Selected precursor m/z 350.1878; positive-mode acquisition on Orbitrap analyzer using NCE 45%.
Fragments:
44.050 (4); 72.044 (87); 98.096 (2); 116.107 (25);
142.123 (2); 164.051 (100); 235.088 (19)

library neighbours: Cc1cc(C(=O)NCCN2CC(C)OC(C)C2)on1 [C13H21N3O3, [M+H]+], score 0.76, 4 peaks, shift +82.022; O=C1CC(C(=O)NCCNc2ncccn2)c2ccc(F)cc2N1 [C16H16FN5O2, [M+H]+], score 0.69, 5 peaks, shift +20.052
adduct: [M+H]+
candidate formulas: C9H26F2N7O3P (+0.7 ppm), C18H24FN3O3 (+1.0 ppm), C13H27F4N3OS (-1.6 ppm); 21 CHNOPSFCl formulas within 5 ppm
formula: C18H24FN3O3
fragments: 164.051 C9H7FNO+; 116.107 C6H14NO+; 72.044 C3H6NO+
smiles: CC1(C)CN(CCNC(=O)C2CC(=O)Nc3cc(F)ccc32)CCO1
